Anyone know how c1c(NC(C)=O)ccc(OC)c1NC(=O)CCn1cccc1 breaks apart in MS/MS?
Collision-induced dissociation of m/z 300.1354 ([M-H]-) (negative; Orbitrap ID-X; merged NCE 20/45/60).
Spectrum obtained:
# peak_mz;int
66.0343;258
121.0401;54
122.0479;51
148.0271;49
149.0348;147
164.0583;664
175.0140;24
191.0453;352
201.0660;51
203.0453;78
218.0688;26
219.0765;20
226.0978;30
233.0921;25
285.1109;86
300.1344;999
